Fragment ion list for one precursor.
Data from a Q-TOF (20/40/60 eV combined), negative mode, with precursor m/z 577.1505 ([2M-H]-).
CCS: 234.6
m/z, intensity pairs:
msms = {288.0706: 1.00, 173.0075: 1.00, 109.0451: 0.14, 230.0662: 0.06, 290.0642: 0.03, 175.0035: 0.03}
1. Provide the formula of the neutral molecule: C12H16FNO4S
2. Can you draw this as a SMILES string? CCCN(CC(=O)O)S(=O)(=O)c1ccc(F)cc1C
